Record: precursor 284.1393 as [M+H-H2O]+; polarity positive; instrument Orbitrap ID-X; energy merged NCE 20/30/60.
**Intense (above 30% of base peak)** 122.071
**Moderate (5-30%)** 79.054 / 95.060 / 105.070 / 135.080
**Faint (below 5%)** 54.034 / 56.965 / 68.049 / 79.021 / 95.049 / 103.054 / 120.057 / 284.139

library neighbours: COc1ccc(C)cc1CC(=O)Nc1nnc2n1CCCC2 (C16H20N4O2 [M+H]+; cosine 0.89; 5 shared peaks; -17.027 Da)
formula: C16H19N3O3
fragments: 135.080 C9H11O+, 122.071 C6H8N3+, 105.070 C8H9+, 95.060 C5H7N2+, 79.054 C6H7+
smiles: CCc1onc(C)c1NC(=O)N1CCc2ccc(O)cc2C1
